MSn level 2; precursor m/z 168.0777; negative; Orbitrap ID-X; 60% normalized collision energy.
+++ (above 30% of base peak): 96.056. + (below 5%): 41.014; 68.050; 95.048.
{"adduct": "[M-H]-", "candidate_formulas": "C7H11N3O2 (-0.9 ppm)", "formula": "C7H11N3O2", "precursor_ion": "C7H10N3O2-", "fragments": "96.056 C4H6N3-", "smiles": "Cc1nc(C)n(CCC(=O)O)n1"}
